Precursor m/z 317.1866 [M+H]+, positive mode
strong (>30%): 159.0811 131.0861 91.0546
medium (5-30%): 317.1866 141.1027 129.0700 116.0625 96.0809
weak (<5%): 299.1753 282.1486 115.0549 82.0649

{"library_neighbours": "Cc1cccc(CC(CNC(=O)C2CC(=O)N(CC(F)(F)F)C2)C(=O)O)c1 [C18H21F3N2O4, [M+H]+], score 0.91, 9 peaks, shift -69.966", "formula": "C18H24N2O3", "fragments": "299.1753 C18H23N2O2+; 159.0811 C11H11O+; 141.1027 C7H13N2O+; 131.0861 C10H11+; 129.0700 C10H9+; 116.0625 C9H8+; 96.0809 C6H10N+; 91.0546 C7H7+", "groups": "amide; alcohol; benzene ring; piperidine", "smiles": "NC(=O)CC1(O)CCCN(C(=O)c2cccc3c2CCCC3)C1", "instrument": "Bruker timsTOF Pro 2", "collision_energy": "20/40/60 eV combined", "ccs": "174.4"}
